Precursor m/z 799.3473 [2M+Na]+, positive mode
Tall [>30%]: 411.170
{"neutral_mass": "388.1787", "formula": "C24H24N2O3", "precursor_ion": "C48H48N4NaO6+", "instrument": "Bruker timsTOF Pro 2", "collision_energy": "20/40/60 eV combined", "ccs": "276.0"}
